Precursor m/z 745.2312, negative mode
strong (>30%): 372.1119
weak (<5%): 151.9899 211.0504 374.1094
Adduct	[2M-H]-
Formula	C19H20ClN3O3
Smiles	O=C(Nc1ccc(Cl)c(C(=O)NC2CCCCC2)c1)c1cc[nH]c(=O)c1
Instrument	Bruker timsTOF Pro 2
Collision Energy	20/40/60 eV combined
Ccs	269.9
